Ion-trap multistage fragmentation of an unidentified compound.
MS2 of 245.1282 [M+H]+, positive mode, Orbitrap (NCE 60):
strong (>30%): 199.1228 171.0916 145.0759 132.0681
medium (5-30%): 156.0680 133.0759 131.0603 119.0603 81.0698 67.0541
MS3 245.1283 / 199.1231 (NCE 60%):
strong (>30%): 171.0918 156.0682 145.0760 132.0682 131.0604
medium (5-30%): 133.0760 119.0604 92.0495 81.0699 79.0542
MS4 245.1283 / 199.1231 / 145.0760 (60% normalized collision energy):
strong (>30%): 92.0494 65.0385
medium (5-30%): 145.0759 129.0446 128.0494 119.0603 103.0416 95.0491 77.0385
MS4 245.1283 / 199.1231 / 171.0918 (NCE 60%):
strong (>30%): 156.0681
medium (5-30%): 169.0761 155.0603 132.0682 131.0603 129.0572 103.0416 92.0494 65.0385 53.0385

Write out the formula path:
C14H17N2O2+, minus CH2O2 gives C13H15N2+, minus C4H6 gives C9H9N2+
C14H17N2O2+, minus CH2O2 gives C13H15N2+, minus C2H4 gives C11H11N2+
FORMULA	C14H16N2O2
NAME	2-(1H-1,3-benzodiazol-2-yl)cyclohexane-1-carboxylic acid
SMILES	O=C(O)C1CCCCC1c1nc2ccccc2[nH]1
